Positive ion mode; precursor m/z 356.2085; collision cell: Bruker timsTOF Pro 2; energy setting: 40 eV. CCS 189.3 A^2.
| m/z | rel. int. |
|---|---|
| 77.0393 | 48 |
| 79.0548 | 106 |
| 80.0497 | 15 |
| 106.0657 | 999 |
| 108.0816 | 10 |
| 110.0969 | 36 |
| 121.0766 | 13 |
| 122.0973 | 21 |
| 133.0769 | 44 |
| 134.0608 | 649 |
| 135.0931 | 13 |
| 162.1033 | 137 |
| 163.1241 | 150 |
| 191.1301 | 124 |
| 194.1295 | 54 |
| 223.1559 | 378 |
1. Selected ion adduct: [M+H]+
2. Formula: C19H25N5O2
3. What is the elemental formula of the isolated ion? C19H26N5O2+
4. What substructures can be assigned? amide, methoxy, pyrrolidine
5. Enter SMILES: COCc1n[nH]c(C2CN(C(=O)c3cc[nH]c3C3CC3)CC2C2CC2)n1
